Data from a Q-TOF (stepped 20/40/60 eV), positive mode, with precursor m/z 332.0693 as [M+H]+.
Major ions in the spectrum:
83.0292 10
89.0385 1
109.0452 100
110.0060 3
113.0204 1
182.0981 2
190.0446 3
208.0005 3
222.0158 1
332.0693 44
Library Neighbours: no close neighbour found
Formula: C16H14FN3S2
Precursor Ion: C16H15FN3S2+
Diagnostic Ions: 109.0452 = fluorobenzyl
Rdbe: 11
Smiles: Fc1ccc(CSc2nnc(-c3cccs3)n2C2CC2)cc1
